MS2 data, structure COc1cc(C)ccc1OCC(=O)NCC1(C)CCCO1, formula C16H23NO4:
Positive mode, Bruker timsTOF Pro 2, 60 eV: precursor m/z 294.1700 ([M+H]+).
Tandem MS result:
70.066/2,77.039/14,78.047/16,79.055/13,81.070/5,84.082/3,91.055/32,95.050/7,105.034/5,106.041/8,108.057/5,123.045/14,123.081/4,135.044/86,136.052/100,138.068/2
Collision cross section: 170.1
